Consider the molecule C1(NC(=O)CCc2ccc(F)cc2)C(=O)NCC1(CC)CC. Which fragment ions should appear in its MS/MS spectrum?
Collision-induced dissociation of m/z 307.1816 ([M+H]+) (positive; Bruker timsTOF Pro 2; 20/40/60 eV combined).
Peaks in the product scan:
```text
97.102 / 0.06 C7H13+
100.113 / 0.86 C6H14N+
103.055 / 0.06
109.046 / 0.17 C7H6F+
111.092 / 0.02 C6H11N2+
123.061 / 0.13 C8H8F+
129.139 / 0.05 C7H17N2+
139.124 / 0.03 C8H15N2+
140.108 / 0.26 C8H14NO+
157.135 / 1.00 C8H17N2O+
289.171 / 0.09 C17H22FN2O+
307.182 / 0.19 C17H24FN2O2+
```
Ion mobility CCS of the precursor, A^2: 165.6
